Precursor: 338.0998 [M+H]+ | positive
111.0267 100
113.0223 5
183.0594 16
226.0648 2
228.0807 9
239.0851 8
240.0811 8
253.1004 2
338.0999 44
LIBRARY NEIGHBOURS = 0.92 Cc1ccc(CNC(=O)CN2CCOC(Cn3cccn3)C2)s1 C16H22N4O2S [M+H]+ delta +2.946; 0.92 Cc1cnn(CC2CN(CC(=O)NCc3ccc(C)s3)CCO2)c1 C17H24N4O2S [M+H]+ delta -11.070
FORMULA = C15H19N3O2S2
SMILES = Cc1ccc(CNC(=O)CN2CCOC(c3nccs3)C2)s1
INSTRUMENT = Bruker timsTOF Pro 2
COLLISION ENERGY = 20 eV
CCS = 179.7
